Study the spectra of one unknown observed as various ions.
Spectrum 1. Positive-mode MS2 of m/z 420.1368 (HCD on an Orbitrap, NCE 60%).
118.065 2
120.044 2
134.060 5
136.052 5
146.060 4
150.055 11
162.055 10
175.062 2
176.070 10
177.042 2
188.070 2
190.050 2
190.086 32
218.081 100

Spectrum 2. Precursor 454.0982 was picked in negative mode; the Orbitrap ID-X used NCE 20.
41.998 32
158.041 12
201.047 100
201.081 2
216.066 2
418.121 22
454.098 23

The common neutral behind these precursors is 419.1295 from 420.1368 as [M+H]+, 419.1288 from 454.0982 as [M+Cl]-.
Question: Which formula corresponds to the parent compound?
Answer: C20H19F2N3O5
Question: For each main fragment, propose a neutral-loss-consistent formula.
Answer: from the [M+Cl]- precursor, 418.121 C20H18F2N3O5-; 41.998 CNO-
Question: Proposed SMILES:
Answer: N(C(=O)Nc1ccc(OC(F)F)cc1)C1CC(=O)N(c2ccc3c(c2)OCCO3)C1
